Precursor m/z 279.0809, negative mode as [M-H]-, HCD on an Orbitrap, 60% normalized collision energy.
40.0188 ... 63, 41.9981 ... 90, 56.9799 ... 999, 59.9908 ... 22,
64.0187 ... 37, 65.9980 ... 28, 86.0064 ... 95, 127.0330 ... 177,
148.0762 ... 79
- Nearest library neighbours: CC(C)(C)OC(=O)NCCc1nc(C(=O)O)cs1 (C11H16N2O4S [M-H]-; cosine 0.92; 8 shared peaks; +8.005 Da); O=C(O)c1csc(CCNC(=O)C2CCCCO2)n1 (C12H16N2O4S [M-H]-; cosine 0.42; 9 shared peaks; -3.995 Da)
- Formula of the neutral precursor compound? C13H16N2O3S
- Fragmentation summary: 127.0330 C5H7N2S-; 86.0064 C3H4NS-; 64.0187 C4H2N-; 41.9981 CNO-; 40.0188 C2H2N-
- List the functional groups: carboxylic acid, amide, thiazole
- Structure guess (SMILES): O=C(O)c1csc(CCNC(=O)C2CC=CCC2)n1
